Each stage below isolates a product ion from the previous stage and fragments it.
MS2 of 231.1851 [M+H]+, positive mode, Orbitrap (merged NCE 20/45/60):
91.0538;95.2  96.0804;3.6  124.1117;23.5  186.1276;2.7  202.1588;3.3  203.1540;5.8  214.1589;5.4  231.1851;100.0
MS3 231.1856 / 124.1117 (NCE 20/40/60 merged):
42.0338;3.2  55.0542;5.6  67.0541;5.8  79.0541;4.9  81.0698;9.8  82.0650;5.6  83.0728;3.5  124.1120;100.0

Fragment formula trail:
C15H23N2+, minus C7H9N gives C8H14N+
Formula: C15H22N2. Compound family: Piperidines / Benzylpiperidines. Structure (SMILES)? c1ccc(CN2CCCCC23CCNC3)cc1.
